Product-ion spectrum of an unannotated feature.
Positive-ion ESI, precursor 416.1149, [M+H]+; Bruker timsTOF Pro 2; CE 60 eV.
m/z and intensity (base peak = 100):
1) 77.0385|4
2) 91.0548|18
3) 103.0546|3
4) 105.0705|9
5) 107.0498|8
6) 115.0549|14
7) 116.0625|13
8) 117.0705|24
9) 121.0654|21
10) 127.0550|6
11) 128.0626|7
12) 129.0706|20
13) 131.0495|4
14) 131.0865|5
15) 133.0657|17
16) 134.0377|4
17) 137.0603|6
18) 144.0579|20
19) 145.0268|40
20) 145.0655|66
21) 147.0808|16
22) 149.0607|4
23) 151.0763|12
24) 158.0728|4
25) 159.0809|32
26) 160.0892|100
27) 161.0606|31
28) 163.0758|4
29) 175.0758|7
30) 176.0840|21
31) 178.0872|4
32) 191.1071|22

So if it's [M+H]+, the molecule itself is 416.1149 - 1.0073 = 415.1076 Da.
Of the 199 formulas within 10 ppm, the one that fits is C19H20F3NO4S (+2.7 ppm, RDBE 9).
Assign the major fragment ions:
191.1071 C12H15O2+, loss of C7H6F3NO2S
159.0809 C11H11O+, loss of C8H10F3NO3S
147.0808 C10H11O+, loss of C9H10F3NO3S
145.0268 C7H4F3+, loss of C12H17NO4S
128.0626 C10H8+, loss of C9H13F3NO4S
116.0625 C9H8+, loss of C10H13F3NO4S
91.0548 C7H7+, loss of C12H14F3NO4S; benzyl/tropylium
Record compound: 2-(3,4-dimethoxyphenyl)-1-[2-(trifluoromethyl)benzenesulfonyl]pyrrolidine [C19H20F3NO4S] COc1ccc(C2CCCN2S(=O)(=O)c2ccccc2C(F)(F)F)cc1OC
